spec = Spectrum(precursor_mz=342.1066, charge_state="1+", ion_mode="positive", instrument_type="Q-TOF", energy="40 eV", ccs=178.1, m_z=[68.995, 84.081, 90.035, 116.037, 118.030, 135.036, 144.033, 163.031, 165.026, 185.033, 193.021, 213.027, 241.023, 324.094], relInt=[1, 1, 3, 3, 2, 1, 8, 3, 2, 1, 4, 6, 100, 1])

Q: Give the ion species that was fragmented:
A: [M+H]+
Q: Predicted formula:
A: C15H14F3N3O3
Q: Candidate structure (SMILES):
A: O=C(c1ccc(-c2noc(C(F)(F)F)n2)cc1)N1CCCC(O)C1
Q: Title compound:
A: 1-{4-[5-(trifluoromethyl)-1,2,4-oxadiazol-3-yl]benzoyl}piperidin-3-ol
